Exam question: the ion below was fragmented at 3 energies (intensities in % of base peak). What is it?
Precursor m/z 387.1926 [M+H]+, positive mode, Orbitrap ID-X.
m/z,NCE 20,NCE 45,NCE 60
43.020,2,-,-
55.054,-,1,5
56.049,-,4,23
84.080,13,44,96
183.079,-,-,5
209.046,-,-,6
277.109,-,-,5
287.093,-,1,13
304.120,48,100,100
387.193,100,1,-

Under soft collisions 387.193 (C22H23N6O+) leads; under hard collisions 304.120 (C17H14N5O+) leads.
Major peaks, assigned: 304.120 C17H14N5O+; 287.093 C17H11N4O+; 84.080 C5H10N+; 56.049 C3H6N+
Give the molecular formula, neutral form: C22H22N6O
Structure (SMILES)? Nc1ncnc2c1c(-c1ccc(Oc3ccccc3)cc1)nn2C1CCCNC1
Molecule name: Btk inhibitor 1
